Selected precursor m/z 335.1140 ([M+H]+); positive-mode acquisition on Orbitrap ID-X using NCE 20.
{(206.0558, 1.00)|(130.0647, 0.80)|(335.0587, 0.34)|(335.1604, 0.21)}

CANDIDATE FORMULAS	C18H14N4O3 (+0.4 ppm), C12H20Cl2N6O (-2.5 ppm), C13H23ClF3O2P (-2.7 ppm), C13H23ClN4S2 (+4.4 ppm); 37 CHNOPSFCl formulas within 5 ppm
FORMULA	C18H14N4O3
SMILES	CC(NC(=O)Nc1ccc2c(c1)C(=O)NC2=O)c1ccc(C#N)cc1
